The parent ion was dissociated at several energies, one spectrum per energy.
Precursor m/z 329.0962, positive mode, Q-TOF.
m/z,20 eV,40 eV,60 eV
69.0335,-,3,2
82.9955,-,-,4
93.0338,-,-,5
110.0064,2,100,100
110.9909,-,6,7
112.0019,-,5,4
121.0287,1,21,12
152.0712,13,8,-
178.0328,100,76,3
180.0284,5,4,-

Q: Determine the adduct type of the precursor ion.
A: [M+H]+
Q: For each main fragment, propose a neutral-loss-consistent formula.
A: 178.0328 C9H8NOS+, 152.0712 C8H10NO2+, 121.0287 C7H5O2+
Q: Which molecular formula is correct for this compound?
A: C17H16N2O3S
Q: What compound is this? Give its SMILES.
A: CNC(=O)c1ccc(OCc2nc(-c3cccs3)oc2C)cc1
